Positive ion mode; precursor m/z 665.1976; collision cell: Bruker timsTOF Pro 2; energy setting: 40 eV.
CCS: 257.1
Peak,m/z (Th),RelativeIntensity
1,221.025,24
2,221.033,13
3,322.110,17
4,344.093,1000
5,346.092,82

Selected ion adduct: [2M+Na]+
Neutral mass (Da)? 321.1035
What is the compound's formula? C16H19NO4S
What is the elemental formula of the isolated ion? C32H38N2NaO8S2+
SMILES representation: C1CCC(CNS(=O)(=O)c2ccc(OC)c3ccccc23)O1
